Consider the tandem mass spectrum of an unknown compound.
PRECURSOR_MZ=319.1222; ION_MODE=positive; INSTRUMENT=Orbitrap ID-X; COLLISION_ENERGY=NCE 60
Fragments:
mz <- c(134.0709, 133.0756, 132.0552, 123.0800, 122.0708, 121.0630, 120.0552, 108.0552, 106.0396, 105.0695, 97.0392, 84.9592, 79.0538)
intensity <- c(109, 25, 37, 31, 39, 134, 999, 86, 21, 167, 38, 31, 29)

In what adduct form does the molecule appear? [M+H]+. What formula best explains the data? C15H18N4O2S. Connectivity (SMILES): c1c(C)ccc(C)c1S(=O)(=O)N1CC(Nc2ncccn2)C1.
